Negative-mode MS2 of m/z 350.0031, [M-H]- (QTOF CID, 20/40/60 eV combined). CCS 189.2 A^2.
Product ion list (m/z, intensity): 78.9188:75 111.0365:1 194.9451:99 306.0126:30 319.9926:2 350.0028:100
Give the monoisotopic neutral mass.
351.0106
Annotated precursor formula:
C15H13BrNO4-
Peak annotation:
306.0126 C14H13BrNO2-, 194.9451 C8H4BrO-, 78.9188 Br-
Can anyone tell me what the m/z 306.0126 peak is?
C14H13BrNO2-
Which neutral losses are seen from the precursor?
CO2 (carbon dioxide) to 306.0126
Class-specific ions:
78.9188 = bromide
Predicted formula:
C15H14BrNO4
Rings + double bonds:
9
Substructures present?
carboxylic acid; amide; benzene ring; pyrrolidine; furan; aryl bromide
What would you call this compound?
1-(7-bromo-1-benzofuran-2-carbonyl)-3-methylpyrrolidine-3-carboxylic acid
Q: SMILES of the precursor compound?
CC1(C(=O)O)CCN(C(=O)c2cc3cccc(Br)c3o2)C1
